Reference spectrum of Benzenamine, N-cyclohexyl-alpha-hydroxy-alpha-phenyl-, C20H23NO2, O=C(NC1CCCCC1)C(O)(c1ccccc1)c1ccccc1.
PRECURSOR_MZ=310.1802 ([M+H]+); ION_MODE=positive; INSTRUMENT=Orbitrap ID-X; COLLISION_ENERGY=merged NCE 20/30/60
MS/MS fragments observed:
large:
264.1749 [C19H22N+]	182.0966 [C13H12N+]	98.0962 [C6H12N+]	104.0491 [C7H6N+]
medium:
55.0540 [C4H7+]	292.1703 [C20H22NO+]	167.0856 [C13H11+]	210.0915 [C14H12NO+]
